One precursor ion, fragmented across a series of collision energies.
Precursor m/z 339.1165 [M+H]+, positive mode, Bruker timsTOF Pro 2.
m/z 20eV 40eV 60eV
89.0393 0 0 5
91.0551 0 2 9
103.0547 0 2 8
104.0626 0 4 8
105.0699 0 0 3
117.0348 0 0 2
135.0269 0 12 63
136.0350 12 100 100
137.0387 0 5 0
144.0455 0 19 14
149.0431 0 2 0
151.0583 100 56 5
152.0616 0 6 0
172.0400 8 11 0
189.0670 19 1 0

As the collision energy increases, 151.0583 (C9H11S+) gives way to 136.0350 (C8H8S+) as the dominant ion.
Fragments: 189.0670 C10H9N2O2+, 172.0400 C10H6NO2+, 151.0583 C9H11S+, 144.0455 C9H6NO+, 136.0350 C8H8S+, 135.0269 C8H7S+
Formula: C19H18N2O2S
Smiles: CSc1ccccc1C(C)NC(=O)c1cc2ccccc2c(=O)[nH]1
Name: N-[(1R)-1-[2-(methylsulfanyl)phenyl]ethyl]-1-oxo-1,2-dihydroisoquinoline-3-carboxamide
